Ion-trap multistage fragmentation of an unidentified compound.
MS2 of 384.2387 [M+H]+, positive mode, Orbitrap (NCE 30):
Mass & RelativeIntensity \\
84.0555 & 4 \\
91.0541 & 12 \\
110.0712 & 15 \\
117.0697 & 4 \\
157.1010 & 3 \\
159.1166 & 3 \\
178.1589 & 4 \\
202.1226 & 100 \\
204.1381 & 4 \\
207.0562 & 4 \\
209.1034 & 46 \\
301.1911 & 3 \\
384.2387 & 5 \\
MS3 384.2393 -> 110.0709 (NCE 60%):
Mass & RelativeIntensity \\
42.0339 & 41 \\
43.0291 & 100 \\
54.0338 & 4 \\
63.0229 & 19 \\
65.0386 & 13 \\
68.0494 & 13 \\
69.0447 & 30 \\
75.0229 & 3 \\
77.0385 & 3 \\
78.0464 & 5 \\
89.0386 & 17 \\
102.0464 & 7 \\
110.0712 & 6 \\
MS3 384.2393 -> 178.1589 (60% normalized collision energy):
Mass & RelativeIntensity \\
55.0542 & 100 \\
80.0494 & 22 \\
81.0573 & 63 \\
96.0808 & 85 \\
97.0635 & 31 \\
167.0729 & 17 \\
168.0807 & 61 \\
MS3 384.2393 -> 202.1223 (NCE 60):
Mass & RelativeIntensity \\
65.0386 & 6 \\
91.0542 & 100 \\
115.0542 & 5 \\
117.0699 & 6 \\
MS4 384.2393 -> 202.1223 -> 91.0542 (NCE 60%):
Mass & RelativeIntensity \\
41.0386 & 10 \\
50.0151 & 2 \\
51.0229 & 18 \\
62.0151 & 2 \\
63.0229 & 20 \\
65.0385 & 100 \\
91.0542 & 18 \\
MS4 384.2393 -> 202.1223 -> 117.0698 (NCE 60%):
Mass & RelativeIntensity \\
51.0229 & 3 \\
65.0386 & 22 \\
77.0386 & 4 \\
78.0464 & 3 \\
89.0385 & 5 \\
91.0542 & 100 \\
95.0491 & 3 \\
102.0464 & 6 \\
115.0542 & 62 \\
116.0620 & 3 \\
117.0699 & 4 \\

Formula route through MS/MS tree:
C21H30N5O2+ -(C16H22N2O2)-> C5H8N3+
C21H30N5O2+ -(C8H14N4O)-> C13H16NO+ -(C6H9NO)-> C7H7+
C21H30N5O2+ -(C8H14N4O)-> C13H16NO+ -(C4H7NO)-> C9H9+
formula	C21H29N5O2
smiles	COC1CC(c2nncn2C)N(C(=O)N2CCC(Cc3ccccc3)CC2)C1
